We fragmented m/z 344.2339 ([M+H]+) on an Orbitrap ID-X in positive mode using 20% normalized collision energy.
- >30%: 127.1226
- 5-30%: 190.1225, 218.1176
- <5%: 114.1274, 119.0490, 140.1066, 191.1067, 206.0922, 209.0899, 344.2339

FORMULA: C20H29N3O2
SMILES: Cc1ccc(C(=O)NC(C(=O)N2CCN3CCCC3C2)C(C)C)cc1
